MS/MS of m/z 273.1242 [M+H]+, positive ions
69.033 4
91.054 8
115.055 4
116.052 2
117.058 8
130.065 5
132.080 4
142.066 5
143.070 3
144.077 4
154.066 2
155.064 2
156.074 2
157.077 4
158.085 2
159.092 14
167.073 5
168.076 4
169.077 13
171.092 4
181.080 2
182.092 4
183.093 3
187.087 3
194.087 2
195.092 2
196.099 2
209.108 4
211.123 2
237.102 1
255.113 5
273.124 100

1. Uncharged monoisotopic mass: 272.1161
2. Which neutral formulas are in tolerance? C9H22Cl2N4O (-0.5 ppm), C8H16N8OS (+0.5 ppm), C12H23ClF2S (-2.9 ppm), C15H16N2O3 (+3.1 ppm), C7H21ClN6OS (-6.2 ppm); 27 CHNOPSFCl formulas within 10 ppm
3. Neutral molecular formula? C15H16N2O3
4. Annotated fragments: 255.113 C15H15N2O2+, 209.108 C14H13N2+, 169.077 C11H9N2+, 167.073 C12H9N+, 159.092 C10H11N2+, 142.066 C10H8N+, 91.054 C7H7+, 69.033 C4H5O+
5. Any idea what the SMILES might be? Cc1ccccc1-n1nccc1C1OCCC1C(=O)O
6. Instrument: Bruker timsTOF Pro 2
7. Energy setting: stepped 20/40/60 eV
8. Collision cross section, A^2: 157.4
